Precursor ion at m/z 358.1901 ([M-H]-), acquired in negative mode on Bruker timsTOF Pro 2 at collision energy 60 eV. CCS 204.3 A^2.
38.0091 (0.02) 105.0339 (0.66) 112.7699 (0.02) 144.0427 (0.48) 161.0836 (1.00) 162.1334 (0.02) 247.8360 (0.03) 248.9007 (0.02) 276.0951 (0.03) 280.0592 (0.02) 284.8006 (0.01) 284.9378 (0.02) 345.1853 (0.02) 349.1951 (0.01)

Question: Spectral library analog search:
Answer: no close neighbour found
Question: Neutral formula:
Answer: C18H25N5O3
Question: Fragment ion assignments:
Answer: 161.0836 C8H9N4-
Question: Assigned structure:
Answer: Cc1nn(C)c2ncc(NC(=O)N3CC(C)OC4(CCOCC4)C3)cc12
